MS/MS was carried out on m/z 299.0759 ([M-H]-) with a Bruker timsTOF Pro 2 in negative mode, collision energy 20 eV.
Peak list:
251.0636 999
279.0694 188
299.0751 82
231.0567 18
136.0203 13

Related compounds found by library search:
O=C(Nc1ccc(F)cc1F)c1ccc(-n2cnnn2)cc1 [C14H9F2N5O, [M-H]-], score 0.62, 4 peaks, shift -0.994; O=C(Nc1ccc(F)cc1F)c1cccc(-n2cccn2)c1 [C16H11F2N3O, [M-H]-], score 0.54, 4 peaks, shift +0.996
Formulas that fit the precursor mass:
C14H17FO4S (+0.1 ppm), C10H22ClN2O2PS (+1.2 ppm), C15H10F2N4O (+3.0 ppm), C11H16ClF3N2O2 (-6.9 ppm), C12H14F2N4OS (-8.2 ppm); 49 CHNOPSFCl formulas within 10 ppm
From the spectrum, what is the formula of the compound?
C15H10F2N4O
Ion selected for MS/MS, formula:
C15H9F2N4O-
Major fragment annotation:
279.0694 C15H8FN4O-
What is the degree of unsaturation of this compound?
12
Which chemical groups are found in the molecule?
amide; benzene ring; aryl fluoride
Putative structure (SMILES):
O=C(Nc1ccc(F)cc1F)c1cccc(-n2ccnn2)c1
